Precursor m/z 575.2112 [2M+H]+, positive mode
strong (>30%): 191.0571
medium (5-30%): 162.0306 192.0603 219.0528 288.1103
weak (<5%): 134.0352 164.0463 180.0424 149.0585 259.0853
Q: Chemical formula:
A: C13H13N5O3
Q: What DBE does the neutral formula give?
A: 10
Q: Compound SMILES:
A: O=C(c1ccc2n[nH]c(=O)n2c1)N1CC(=O)N(C2CC2)C1
Q: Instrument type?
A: Bruker timsTOF Pro 2
Q: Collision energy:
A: 60 eV
Q: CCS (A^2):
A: 238.4
